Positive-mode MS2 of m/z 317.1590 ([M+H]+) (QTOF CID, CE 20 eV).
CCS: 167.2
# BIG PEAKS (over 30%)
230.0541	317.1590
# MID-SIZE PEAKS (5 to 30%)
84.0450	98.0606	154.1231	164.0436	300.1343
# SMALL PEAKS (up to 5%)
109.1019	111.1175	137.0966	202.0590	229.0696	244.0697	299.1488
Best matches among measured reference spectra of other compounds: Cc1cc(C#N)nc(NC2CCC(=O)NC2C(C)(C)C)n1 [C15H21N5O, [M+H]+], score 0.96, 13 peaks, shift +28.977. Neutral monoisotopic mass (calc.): 316.1511. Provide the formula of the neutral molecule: C14H19F3N4O. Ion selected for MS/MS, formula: C14H20F3N4O+. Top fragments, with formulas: 230.0541 C9H7F3N3O+; 154.1231 C9H16NO+; 98.0606 C5H8NO+. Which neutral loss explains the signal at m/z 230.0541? C5H13N. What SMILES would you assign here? CC(C)(C)C1NC(=O)CCC1Nc1nccc(C(F)(F)F)n1.
